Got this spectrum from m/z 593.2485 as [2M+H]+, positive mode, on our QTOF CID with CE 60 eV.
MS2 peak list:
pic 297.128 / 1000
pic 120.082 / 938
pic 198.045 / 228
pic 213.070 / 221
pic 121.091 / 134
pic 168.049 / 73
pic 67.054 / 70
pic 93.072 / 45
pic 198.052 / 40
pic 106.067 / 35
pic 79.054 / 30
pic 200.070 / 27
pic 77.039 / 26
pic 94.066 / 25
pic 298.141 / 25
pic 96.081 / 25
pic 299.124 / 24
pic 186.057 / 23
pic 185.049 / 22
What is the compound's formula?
C14H20N2O3S
What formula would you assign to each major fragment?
120.082 C8H10N+; 79.054 C6H7+; 67.054 C5H7+
Functional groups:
alcohol; aniline nitrogen; sulfonamide; benzene ring
What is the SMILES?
c1(N(C)C)cccc(S(=O)(=O)N2CC(O)(C3CC3)C2)c1
